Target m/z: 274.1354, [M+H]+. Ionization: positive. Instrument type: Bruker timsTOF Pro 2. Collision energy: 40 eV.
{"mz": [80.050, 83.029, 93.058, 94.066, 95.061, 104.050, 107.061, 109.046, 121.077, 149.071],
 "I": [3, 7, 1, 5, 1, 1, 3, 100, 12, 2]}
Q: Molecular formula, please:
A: C15H16FN3O
Q: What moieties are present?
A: amide; benzene ring; pyrazole; aryl fluoride
Q: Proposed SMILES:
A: C1(C(=O)NCc2ccccc2F)CC1c1cnn(C)c1
